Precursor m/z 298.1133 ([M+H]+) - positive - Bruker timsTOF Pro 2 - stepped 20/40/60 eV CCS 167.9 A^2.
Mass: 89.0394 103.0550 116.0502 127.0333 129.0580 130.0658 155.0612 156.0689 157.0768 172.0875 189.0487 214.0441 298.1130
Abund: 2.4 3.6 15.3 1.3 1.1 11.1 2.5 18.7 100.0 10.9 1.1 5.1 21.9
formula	C15H15N5S
smiles	c1ccc(-c2ncc[nH]2)c(CNc2nc(C3CC3)ns2)c1
name	3-cyclopropyl-N-{[2-(1H-imidazol-2-yl)phenyl]methyl}-1,2,4-thiadiazol-5-amine
